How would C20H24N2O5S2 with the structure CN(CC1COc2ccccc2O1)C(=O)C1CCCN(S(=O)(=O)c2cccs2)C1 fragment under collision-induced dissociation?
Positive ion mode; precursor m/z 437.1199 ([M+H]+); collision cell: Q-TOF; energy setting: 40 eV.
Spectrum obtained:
98.9908/0.03 146.9576/0.63[C4H3O2S2+] 166.0690/0.06 175.9841/0.38[C5H6NO2S2+] 178.0711/0.17 180.1027/0.47[C10H14NO2+] 230.0309/1.00[C9H12NO2S2+] 258.0264/0.06[C10H12NO3S2+]
Ion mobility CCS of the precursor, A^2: 193.5
